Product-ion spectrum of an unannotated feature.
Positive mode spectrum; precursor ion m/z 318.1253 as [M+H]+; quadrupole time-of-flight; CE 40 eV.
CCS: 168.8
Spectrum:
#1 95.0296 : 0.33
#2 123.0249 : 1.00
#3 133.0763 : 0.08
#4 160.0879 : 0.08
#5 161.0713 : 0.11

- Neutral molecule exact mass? 317.1176
- State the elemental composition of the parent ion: C16H17FN3O3+
- Fragment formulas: 161.0713 C9H9N2O+; 133.0763 C8H9N2+; 123.0249 C7H4FO+; 95.0296 C6H4F+
- What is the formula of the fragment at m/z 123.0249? C7H4FO+
- Single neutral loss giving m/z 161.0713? C7H8FNO2
- What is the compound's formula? C16H16FN3O3
- Index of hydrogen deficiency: 10
- Substructures: carboxylic acid; amide; benzene ring; piperidine; pyrazole; aryl fluoride
- Resolved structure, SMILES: O=C(O)c1cn[nH]c1C1CCCCN1C(=O)c1cccc(F)c1
